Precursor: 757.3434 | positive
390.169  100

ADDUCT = [2M+Na]+
NEUTRAL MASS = 367.1784
FORMULA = C22H25NO4
INSTRUMENT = Bruker timsTOF Pro 2
COLLISION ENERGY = 20 eV
CCS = 252.3
